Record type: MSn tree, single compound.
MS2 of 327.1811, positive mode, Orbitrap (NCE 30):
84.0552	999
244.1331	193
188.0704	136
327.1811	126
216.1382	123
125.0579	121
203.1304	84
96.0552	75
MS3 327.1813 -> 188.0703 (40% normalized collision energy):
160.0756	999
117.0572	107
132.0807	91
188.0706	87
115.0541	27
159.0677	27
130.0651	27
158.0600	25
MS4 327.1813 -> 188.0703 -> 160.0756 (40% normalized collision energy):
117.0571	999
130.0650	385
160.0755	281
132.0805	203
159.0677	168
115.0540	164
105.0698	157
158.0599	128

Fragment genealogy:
C18H23N4O2+ -(C7H13N3)-> C11H10NO2+ -(CO)-> C10H10NO+
Q: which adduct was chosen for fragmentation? [M+H]+
Proposed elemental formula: C18H22N4O2
Resolved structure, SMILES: CC(C)CCn1ccc2c(OCC(=O)Nc3ncc[nH]3)cccc21
